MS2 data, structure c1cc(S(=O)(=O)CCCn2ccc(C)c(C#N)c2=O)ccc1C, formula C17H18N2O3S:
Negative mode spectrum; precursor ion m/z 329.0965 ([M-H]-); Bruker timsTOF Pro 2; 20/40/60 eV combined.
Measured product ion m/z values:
+++ (>30%): m/z 155.017 [C7H7O2S-] 329.097 [C17H17N2O3S-]
++ (5-30%): m/z 63.963 [O2S-] 91.055 [C7H7-] 132.033 [C7H4N2O-] 133.041 [C7H5N2O-] 173.072 [C10H9N2O-]
+ (<5%): m/z 107.051 [C7H7O-]
